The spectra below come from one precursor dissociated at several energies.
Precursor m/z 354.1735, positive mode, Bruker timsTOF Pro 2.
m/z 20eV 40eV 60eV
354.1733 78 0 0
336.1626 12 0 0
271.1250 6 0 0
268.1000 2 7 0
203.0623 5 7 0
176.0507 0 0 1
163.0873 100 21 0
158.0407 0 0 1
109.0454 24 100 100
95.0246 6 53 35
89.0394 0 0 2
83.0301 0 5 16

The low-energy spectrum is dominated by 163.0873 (C9H11N2O+), the high-energy spectrum by 109.0454 (C7H6F+).
What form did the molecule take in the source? [M+H]+
Anyone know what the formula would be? C19H20FN5O
SMILES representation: O=C(Nc1ccnn1Cc1ccc(F)cc1)c1ccn(C2CCCC2)n1
